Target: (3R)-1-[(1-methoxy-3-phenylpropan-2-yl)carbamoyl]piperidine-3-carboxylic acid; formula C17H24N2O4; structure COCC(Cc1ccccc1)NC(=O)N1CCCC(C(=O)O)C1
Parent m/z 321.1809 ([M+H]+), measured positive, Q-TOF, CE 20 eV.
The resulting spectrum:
{"m_z": [84.0811, 112.0767, 117.0708, 128.0714, 130.0871, 134.0973, 156.0665, 166.1233, 192.1030, 271.1446, 289.1549, 321.1813], "relInt": [4.1, 11.0, 3.4, 16.1, 100.0, 2.3, 16.1, 10.5, 3.9, 6.4, 42.4, 63.8]}
Ion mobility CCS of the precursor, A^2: 170.4
